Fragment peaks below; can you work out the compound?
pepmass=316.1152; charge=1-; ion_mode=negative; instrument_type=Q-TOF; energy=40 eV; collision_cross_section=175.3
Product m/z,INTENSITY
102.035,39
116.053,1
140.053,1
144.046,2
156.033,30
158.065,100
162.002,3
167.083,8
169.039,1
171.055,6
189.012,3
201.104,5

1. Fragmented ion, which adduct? [M-H]-
2. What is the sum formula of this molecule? C16H19N3O2S
3. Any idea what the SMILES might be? CC(C)CNC(=O)C1CSCN1C(=O)c1cccc(C#N)c1
